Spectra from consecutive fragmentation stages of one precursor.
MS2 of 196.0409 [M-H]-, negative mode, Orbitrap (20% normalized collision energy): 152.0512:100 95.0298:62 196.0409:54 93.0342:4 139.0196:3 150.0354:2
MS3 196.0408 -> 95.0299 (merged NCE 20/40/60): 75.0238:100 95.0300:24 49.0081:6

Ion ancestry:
C9H7FNO3- -(C3H3NO3)-> C6H4F-
FORMULA	C9H8FNO3
NAME	p-Fluorohippuric acid
SMILES	O=C(O)CNC(=O)c1ccc(F)cc1
